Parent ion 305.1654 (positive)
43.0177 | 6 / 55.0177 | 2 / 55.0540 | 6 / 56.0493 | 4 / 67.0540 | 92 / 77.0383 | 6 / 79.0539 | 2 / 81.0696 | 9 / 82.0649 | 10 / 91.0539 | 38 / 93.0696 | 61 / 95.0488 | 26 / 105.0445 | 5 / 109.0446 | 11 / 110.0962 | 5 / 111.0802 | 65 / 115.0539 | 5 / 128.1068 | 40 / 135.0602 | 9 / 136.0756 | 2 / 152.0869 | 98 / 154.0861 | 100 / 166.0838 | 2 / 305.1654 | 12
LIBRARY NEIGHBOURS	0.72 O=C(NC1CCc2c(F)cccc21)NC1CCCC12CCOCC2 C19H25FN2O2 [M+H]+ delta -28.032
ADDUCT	[M+H]+
FORMULA	C17H21FN2O2
FRAGMENTS	154.0861 C8H12NO2+, 152.0869 C9H11FN+, 67.0540 C5H7+
SMILES	O=C(NC1CC1c1cccc(F)c1)N1C2CCC1C(CO)C2
NAME	N-[2-(3-fluorophenyl)cyclopropyl]-2-(hydroxymethyl)-7-azabicyclo[2.2.1]heptane-7-carboxamide
INSTRUMENT	Orbitrap ID-X
COLLISION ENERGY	NCE 20/30/60 merged
